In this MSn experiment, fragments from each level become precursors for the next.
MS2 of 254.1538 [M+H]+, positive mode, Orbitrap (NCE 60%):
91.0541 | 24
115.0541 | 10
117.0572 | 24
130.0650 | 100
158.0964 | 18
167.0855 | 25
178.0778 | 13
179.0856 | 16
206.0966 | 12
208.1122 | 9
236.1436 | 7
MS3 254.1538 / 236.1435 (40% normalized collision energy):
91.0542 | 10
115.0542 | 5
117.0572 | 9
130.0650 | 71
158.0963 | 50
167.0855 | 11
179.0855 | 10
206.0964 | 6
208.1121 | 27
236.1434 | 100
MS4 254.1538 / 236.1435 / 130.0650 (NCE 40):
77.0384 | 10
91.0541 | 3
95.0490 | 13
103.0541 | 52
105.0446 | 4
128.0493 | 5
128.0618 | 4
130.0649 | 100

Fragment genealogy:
C17H20NO+, minus H2O gives C17H18N+, minus C8H10 gives C9H8N+
Formula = C17H19NO
Smiles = OC(c1ccccc1)(c1ccccc1)C1CCCN1
